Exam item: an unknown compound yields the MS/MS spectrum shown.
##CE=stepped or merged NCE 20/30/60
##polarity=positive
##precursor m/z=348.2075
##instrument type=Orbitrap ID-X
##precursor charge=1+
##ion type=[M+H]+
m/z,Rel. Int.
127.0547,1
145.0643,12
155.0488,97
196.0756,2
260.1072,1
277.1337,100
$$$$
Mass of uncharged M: 347.1998. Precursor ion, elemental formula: C22H26N3O+. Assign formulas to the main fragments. 277.1337 C18H17N2O+, 155.0488 C11H7O+. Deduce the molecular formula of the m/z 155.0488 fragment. C11H7O+. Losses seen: C4H9N (pyrrolidine) to 277.1337. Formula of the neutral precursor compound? C22H25N3O. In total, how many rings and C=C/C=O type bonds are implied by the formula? 12. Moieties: amide, tertiary amine, benzene ring, pyrrolidine. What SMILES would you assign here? Cn1cccc1C(CNC(=O)c1ccc2ccccc2c1)N1CCCC1.
